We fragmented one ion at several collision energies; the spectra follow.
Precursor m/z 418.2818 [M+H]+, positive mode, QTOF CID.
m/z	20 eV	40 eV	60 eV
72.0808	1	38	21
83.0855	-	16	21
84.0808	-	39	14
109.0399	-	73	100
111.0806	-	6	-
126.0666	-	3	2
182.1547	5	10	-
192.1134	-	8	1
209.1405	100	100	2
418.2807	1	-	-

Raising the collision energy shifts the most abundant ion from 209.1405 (C10H17N4O+) to 109.0399 (C5H5N2O+).
1. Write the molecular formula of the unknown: C22H35N5O3
2. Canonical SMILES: CC(C)C(NC(=O)C1CCCCC1)C(=O)N1CCC(NC(=O)c2cnn(C)c2)CC1
3. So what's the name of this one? N-{1-[2-(cyclohexylformamido)-3-methylbutanoyl]piperidin-4-yl}-1-methyl-1H-pyrazole-4-carboxamide
